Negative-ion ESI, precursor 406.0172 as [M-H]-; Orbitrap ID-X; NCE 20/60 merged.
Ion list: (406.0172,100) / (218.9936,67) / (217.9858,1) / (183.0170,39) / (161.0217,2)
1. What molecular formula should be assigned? C16H8ClF6N3O
2. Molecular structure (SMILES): O=C(Nc1ccc(C(F)(F)F)cc1)c1cc(Cl)cc2[nH]c(C(F)(F)F)nc12
